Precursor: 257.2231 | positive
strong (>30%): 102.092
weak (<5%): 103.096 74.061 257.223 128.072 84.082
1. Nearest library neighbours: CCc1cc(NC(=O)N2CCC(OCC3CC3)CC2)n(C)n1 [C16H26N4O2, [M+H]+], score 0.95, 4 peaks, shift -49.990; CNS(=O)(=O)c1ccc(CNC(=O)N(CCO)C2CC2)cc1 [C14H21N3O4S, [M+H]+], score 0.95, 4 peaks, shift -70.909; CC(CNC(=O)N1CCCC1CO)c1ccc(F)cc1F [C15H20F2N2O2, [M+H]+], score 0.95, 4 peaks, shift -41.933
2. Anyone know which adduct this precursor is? [M+H]+
3. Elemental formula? C14H28N2O2
4. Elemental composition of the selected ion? C14H29N2O2+
5. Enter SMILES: CCCCC(CCC)NC(=O)N1CCCOCC1
6. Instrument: Bruker timsTOF Pro 2
7. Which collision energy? 20 eV
8. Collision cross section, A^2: 165.6
